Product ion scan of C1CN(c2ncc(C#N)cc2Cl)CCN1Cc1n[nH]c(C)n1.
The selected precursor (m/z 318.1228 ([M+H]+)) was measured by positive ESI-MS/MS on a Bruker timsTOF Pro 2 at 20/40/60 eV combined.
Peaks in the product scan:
82.0658 [6]; 96.0559 [7]; 98.0841 [6]; 136.9904 [17]; 139.0982 [7]; 144.0560 [4]; 153.0218 [8]; 154.0177 [6]; 164.0015 [4]; 166.0171 [3]; 178.0170 [9]; 180.0328 [63]; 191.0245 [3]; 192.0327 [4]; 204.0328 [3]; 205.0284 [4]; 206.0484 [33]; 220.0517 [10]; 235.0750 [100]; 318.1234 [82]
